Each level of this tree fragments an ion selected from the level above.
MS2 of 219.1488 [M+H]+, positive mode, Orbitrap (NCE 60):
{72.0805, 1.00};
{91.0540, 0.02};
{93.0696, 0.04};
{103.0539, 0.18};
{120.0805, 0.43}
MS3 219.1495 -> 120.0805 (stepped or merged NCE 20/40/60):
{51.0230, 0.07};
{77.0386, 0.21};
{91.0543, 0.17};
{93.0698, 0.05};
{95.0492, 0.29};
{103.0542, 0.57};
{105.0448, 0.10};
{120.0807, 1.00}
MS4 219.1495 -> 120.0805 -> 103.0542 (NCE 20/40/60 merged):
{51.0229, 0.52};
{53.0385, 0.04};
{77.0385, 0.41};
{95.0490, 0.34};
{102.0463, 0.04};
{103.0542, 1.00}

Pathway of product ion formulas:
C13H19N2O+ -(C5H9NO)-> C8H10N+ -(H3N)-> C8H7+
{"formula": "C13H18N2O", "smiles": "CN1C(=O)C(Cc2ccccc2)NC1(C)C"}
